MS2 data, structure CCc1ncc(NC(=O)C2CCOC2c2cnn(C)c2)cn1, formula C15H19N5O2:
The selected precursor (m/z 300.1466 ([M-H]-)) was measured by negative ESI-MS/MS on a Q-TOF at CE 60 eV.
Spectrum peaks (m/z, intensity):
-----
> 107.0494[100]
> 122.0729[79]
> 95.0618[8]
-----
